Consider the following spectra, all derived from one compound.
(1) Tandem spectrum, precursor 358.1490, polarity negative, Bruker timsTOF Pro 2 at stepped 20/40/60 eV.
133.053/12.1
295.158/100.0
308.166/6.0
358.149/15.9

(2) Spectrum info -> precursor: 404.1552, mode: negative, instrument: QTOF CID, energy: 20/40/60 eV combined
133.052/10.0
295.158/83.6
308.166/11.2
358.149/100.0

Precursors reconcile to 359.1563 from 358.1490 as [M-H]-; 359.1570 from 404.1552 as [M+HCOO]-.
Q: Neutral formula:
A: C20H25NO3S
Q: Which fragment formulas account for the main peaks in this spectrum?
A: from the [M+HCOO]- precursor, 358.149 C20H24NO3S-
Q: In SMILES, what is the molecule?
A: Cc1cc2c(o1)CC(C)(C)CC2NC(=O)c1cccc(CS(C)=O)c1
